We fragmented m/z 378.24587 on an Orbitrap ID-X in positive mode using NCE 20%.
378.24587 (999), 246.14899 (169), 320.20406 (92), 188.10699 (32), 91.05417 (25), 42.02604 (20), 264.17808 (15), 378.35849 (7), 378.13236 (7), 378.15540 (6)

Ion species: [M+H]+
What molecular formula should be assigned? C21H35NO3Si
Candidate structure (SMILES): CC1(C)OC2CN(Cc3ccccc3)C(CO[Si](C)(C)C(C)(C)C)C2O1
